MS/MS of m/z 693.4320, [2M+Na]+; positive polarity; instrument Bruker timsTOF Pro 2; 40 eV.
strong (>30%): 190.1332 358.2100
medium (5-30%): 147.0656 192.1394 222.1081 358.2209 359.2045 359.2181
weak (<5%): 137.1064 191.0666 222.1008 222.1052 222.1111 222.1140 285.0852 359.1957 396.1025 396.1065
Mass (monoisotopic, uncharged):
335.2209
Formula:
C18H29N3O3
Which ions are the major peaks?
358.2100 C18H29N3NaO3+, 222.1111 C10H17NNaO3+, 190.1332 C11H16N3+
What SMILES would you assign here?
CCn1nc(C)c(CN(C)C(=O)C2(C(=O)O)C(C)(C)C2(C)C)c1C
